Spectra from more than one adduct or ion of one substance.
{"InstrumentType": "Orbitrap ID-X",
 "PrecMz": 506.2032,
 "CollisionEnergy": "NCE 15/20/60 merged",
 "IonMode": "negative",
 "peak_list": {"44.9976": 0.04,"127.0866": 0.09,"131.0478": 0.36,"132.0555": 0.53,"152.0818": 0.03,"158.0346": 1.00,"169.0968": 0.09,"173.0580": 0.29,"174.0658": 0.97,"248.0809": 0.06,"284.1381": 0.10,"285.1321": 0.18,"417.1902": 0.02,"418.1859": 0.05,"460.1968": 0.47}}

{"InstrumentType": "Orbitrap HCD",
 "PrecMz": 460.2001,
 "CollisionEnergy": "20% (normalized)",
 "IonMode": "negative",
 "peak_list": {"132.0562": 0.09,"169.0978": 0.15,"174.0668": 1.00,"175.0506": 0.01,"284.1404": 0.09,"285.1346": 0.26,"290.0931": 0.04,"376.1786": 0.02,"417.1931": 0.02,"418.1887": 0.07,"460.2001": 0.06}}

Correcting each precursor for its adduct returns 461.2050 from 506.2032 as [M+HCOO]-; 461.2074 from 460.2001 as [M-H]-.
{"formula": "C25H27N5O4", "fragments": "from the [M+HCOO]- precursor, 460.1968 C25H26N5O4-, 174.0658 C9H8N3O-, 158.0346 C8H4N3O-, 132.0555 C7H6N3-, 131.0478 C7H5N3-", "name": "N-[4-(5-{1-[2-(4-ACETAMIDOPHENYL)ACETYL]PIPERIDIN-3-YL}-1,2,4-OXADIAZOL-3-YL)PHENYL]ACETAMIDE", "smiles": "CC(=O)Nc1ccc(CC(=O)N2CCCC(c3nc(-c4ccc(NC(C)=O)cc4)no3)C2)cc1"}
